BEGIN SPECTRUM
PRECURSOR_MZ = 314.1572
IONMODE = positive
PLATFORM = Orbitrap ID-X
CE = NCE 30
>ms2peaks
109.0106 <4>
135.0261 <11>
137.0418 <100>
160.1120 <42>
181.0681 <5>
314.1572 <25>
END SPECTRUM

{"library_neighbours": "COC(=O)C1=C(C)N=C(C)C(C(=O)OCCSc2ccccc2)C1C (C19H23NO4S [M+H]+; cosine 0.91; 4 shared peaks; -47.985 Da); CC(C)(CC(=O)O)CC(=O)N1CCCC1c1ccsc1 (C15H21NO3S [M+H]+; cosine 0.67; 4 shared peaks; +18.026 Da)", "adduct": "[M+H]+", "candidate_formulas": "C19H23NOS (-0.4 ppm), C13H22F3NO4 (-0.5 ppm), C9H21F2N7OS (+0.9 ppm), C14H23F4NS (+3.8 ppm), C14H18F3N5 (-4.8 ppm); 13 CHNOPSFCl formulas within 5 ppm", "formula": "C19H23NOS", "fragments": "181.0681 C10H13OS+, 160.1120 C11H14N+, 137.0418 C8H9S+, 135.0261 C8H7S+, 109.0106 C6H5S+", "name": "2-(3,4-dihydro-2(1H)-isoquinolinyl)ethyl 2-(phenylsulfanyl)ethyl ether", "smiles": "c1ccccc1SCCOCCN1CCc2ccccc2C1"}
